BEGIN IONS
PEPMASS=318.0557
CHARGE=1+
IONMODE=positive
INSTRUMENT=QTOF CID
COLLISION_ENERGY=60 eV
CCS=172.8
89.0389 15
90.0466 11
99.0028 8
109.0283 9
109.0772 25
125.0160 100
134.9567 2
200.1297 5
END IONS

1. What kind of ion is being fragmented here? [M+H]+
2. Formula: C13H16ClNO4S
3. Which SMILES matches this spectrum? Cc1ccc(Cl)c(S(=O)(=O)N2CCCC2(C)C(=O)O)c1
